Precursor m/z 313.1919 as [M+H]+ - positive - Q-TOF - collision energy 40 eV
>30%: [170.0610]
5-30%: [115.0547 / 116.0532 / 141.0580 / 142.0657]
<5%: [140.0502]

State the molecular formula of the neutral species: C19H24N2O2
Assign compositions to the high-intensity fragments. 170.0610 C11H8NO+, 142.0657 C10H8N+, 115.0547 C9H7+
Neutral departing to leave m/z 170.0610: C8H17NO
Deduced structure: CC(C)C1(CO)CCN(C(=O)c2ccc(C3(C#N)CC3)cc2)C1
